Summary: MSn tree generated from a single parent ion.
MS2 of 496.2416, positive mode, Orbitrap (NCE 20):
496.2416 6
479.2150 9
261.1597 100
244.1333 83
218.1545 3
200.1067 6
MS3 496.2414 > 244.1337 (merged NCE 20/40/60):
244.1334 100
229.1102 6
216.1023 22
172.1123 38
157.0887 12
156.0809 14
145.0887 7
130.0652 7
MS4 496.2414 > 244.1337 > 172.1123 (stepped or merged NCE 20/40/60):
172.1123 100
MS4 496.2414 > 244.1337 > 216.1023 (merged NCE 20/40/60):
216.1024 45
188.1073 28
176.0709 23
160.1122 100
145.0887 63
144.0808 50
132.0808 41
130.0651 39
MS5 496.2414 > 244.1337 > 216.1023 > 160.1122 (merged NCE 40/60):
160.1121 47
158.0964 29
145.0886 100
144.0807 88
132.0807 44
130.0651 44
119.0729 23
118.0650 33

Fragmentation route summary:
C25H33F3N3O4+ -(C10H15F3N2O2)-> C15H18NO2+ -(C3H4O2)-> C12H14N+
C25H33F3N3O4+ -(C10H15F3N2O2)-> C15H18NO2+ -(C2H4)-> C13H14NO2+ -(C2O2)-> C11H14N+
Name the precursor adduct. [M+H]+
What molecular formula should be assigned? C25H32F3N3O4
Chemical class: Indolecarboxylic acids and derivatives
Proposed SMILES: CC(Cc1cc2c(c(C(N)=O)c1)N(CCCO)CC2)NCCOc1ccccc1OCC(F)(F)F
Record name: Silodosin
